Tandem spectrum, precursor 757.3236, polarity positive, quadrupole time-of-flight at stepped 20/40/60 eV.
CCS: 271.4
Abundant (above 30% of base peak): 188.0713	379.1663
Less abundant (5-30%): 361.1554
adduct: [2M+H]+
formula: C22H22N2O4
groups: carboxylic acid; amide; lactam; benzene ring; pyrrolidine
smiles: C1C(C(=O)O)C(c2ccccc2)CN1C(=O)c1cccc(N2CCCC2=O)c1
